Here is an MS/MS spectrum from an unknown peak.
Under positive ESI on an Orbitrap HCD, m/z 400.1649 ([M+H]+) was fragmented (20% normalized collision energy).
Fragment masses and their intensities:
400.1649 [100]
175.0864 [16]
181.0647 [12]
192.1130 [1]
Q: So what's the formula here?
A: C24H21N3O3
Q: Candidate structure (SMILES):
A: Cn1cc(-c2ccco2)nc1CCNC(=O)C1c2ccccc2Oc2ccccc21
